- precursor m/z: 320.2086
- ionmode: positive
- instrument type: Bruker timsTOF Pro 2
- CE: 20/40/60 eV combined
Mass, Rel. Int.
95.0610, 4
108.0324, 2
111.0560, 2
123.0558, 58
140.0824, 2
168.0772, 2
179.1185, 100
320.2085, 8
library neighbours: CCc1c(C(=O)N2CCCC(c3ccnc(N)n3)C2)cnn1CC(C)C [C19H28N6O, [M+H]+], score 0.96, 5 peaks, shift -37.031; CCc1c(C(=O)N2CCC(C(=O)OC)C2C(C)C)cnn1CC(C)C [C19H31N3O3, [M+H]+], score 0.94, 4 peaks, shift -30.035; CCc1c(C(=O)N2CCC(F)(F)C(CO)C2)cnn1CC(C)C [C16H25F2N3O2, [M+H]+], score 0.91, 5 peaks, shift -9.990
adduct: [M+H]+
formula: C16H25N5O2
fragments: 179.1185 C10H15N2O+, 123.0558 C6H7N2O+, 95.0610 C5H7N2+
smiles: n1cc(C(=O)N2CCN3C(=O)NCC3C2)c(CC)n1CC(C)C
